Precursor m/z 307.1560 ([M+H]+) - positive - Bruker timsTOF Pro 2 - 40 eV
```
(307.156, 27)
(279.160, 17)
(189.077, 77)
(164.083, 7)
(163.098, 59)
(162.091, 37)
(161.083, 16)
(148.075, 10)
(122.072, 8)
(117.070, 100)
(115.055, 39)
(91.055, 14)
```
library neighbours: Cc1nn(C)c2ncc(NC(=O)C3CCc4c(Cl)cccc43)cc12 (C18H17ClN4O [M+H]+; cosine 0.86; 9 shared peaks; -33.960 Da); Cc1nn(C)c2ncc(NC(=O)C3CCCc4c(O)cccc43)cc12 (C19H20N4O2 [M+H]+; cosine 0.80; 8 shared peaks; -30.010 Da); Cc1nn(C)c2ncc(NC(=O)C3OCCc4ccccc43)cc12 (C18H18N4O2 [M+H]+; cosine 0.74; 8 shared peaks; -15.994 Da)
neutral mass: 306.1481
candidate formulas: C18H18N4O (+2.2 ppm), C10H19F5N4O (+2.7 ppm), C13H24FN2O3P (-7.0 ppm), C11H23N4O4P (+9.9 ppm); 29 CHNOPSFCl formulas within 10 ppm
formula: C18H18N4O
precursor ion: C18H19N4O+
name: N-{1,3-dimethyl-1H-pyrazolo[3,4-b]pyridin-5-yl}-1-phenylcyclopropane-1-carboxamide
smiles: Cc1nn(C)c2ncc(NC(=O)C3(c4ccccc4)CC3)cc12
